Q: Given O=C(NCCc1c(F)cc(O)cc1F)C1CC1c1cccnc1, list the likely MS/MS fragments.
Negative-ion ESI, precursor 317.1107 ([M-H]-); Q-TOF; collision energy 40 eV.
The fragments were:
large (30-100%)	152.0516
medium (5-30%)	132.0454	150.0359	142.0236	151.0438	295.0905
small (0-5%)	269.1127	297.1052
Ion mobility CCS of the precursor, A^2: 168.9
